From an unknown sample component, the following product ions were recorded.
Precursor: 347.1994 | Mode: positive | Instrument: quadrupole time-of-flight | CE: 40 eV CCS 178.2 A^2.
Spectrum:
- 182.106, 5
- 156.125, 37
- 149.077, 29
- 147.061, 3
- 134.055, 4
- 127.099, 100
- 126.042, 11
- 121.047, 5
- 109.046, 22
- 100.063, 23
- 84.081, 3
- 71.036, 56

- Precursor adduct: [M+H]+
- Empirical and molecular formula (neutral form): C17H23FN6O
- Top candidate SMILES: CCCCn1nnnc1CNC(=O)NCC1(c2cccc(F)c2)CC1
